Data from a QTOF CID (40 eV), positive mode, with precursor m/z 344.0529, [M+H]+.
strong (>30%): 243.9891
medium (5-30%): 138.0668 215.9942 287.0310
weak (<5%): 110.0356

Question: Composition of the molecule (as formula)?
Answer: C16H13N3O2S2
Question: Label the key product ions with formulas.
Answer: 287.0310 C14H11N2OS2+; 243.9891 C12H6NOS2+; 215.9942 C11H6NS2+
Question: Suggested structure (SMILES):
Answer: O=C1CN(C(=O)c2ccc(-c3nc4ccccc4s3)s2)CCN1
